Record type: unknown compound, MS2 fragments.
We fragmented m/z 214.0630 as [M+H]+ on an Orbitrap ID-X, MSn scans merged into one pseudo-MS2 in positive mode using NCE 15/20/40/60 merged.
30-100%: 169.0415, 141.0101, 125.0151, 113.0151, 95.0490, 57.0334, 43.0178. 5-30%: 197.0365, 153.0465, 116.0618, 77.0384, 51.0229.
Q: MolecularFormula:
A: C10H12ClNO2
Q: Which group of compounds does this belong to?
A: Organic acids and derivatives / Carboxylic acids and derivatives
Q: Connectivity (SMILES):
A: CCC(N)(C(=O)O)c1cccc(Cl)c1
